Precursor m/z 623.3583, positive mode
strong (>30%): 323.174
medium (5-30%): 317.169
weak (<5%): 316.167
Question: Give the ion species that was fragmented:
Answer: [2M+Na]+
Question: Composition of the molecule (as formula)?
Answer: C18H24N2O2
Question: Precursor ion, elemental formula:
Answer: C36H48N4NaO4+
Question: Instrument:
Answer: Bruker timsTOF Pro 2
Question: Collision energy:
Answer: stepped 20/40/60 eV
Question: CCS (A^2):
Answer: 241.8
